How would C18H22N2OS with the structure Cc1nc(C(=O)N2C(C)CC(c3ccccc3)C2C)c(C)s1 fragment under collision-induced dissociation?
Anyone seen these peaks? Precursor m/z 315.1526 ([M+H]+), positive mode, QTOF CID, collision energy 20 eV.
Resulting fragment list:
tall (30-100%): m/z 117.071 140.017 157.044 159.118 183.060 315.153
CCS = 175.8
